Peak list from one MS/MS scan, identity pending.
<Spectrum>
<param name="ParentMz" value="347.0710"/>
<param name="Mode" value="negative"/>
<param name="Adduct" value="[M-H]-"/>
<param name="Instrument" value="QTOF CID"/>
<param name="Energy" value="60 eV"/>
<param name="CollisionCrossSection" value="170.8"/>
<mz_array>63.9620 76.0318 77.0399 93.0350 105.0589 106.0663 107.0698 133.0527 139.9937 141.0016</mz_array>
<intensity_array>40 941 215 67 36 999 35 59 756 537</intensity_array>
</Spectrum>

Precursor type [M-H]-; M(neutral) = 347.0710 + 1.0073 = 348.0783 Da.
Of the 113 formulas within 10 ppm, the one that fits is C16H16N2O5S (+0.8 ppm, RDBE 10).
Taking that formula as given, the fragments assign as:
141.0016 C6H5O2S-, loss of C10H10N2O3
139.9937 C6H4O2S-, loss of C10H11N2O3
106.0663 C7H8N-, loss of C9H7NO5S
105.0589 C7H7N-, loss of C9H8NO5S
77.0399 C6H5-, loss of C10H10N2O5S
76.0318 C6H4-, loss of C10H11N2O5S
63.9620 O2S-, loss of C16H15N2O3
Putative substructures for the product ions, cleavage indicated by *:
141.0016 *c1ccc(S(*)(=O)=O)cc1
139.9937 *c1ccc(S(*)(=O)=O)cc1
106.0663 *Cc1cccc(N*)c1
105.0589 *Cc1cccc(N*)c1
Answer: C16H16N2O5S, c1cc(S(=O)(=O)Nc2cccc(CC(=O)O)c2)ccc1C(=O)NC
